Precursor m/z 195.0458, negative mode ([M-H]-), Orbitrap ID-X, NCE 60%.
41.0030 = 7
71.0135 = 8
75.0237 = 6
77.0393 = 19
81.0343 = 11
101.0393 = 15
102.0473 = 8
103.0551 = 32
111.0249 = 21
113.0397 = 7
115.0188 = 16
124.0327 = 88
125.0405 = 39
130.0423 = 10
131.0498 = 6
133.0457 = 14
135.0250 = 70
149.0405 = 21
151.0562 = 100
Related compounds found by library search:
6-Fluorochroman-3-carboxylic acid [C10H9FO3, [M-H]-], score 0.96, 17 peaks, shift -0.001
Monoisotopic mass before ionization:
196.0536
Candidate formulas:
C6H8N6S (-0.2 ppm), C8H11F3S (-1.4 ppm), C7H14Cl2N2 (-1.7 ppm), C10H9FO3 (-2.5 ppm), C13H8O2 (+3.3 ppm); 6 CHNOPSFCl formulas within 5 ppm
So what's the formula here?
C10H9FO3
Neutral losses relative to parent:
CO2 (carbon dioxide) to 151.0562, CH2O2 (formic acid (or H2O + CO)) to 149.0405
What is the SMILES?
O=C(O)C1CCc2cc(F)ccc2O1
